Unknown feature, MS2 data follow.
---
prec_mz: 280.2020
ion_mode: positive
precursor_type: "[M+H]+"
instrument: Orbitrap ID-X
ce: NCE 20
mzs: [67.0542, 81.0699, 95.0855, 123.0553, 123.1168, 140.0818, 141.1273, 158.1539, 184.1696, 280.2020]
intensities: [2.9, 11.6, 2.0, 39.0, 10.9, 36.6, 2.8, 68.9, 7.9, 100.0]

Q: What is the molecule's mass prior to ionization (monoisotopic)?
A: 279.1947
Q: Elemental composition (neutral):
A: C15H25N3O2
Q: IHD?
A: 5
Q: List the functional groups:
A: alcohol; secondary amine
Q: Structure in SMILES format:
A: CC(NC(CCO)C1CCCCC1)c1ccc(=O)[nH]n1
Q: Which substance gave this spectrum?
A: 6-{1-[(1-cyclohexyl-3-hydroxypropyl)amino]ethyl}-2,3-dihydropyridazin-3-one
